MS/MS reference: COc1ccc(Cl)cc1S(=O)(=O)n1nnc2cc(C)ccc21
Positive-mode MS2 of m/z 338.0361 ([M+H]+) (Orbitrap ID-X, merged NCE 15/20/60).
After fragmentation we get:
{77.038 (0.10) [C6H5+] 95.049 (0.52) 105.044 (0.11) 111.044 (0.08) 113.015 (0.36) [C6H6Cl+] 125.986 (0.15) 129.010 (0.51) [C6H6ClO+] 130.971 (0.52) [C5H4ClS+] 139.005 (0.44) 141.010 (0.09) [C7H6ClO+] 157.005 (0.13) 158.966 (0.56) [C6H4ClOS+] 188.977 (1.00) [C7H6ClO2S+] 204.972 (0.32) [C7H6ClO3S+] 222.983 (0.85) 338.036 (0.09) [C14H13ClN3O3S+]}
